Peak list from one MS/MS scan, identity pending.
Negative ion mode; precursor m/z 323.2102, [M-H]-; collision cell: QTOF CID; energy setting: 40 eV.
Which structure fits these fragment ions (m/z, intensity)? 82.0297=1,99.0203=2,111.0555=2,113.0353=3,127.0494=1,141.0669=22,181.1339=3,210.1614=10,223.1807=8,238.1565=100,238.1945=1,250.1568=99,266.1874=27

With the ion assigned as [M-H]-, the free molecule has mass 323.2102 + 1.0073 = 324.2175.
Mass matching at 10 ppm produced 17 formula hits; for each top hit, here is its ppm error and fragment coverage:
C9H28N10OS +2.0 ppm, 97%
C16H28N4O3 +4.1 ppm, 100%
C11H29ClN8O +6.8 ppm, 89%
C10H29N8O2P +7.3 ppm, 100%
C9H25FN10O2 +8.9 ppm, 100%
Equal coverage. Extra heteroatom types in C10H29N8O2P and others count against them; C16H28N4O3 stands (+4.1 ppm, RDBE 5).
Main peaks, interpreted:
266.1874 C14H24N3O2-, loss of C2H3NO
250.1568 C13H20N3O2-, loss of C3H7NO
238.1565 C12H20N3O2-, loss of C4H7NO
210.1614 C11H20N3O-, loss of C5H7NO2
141.0669 C6H9N2O2-, loss of C10H18N2O
Best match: CN1C(=O)CCC(NC(=O)NC2CC(C)(C)NC(C)(C)C2)C1=O [C16H28N4O3]
Record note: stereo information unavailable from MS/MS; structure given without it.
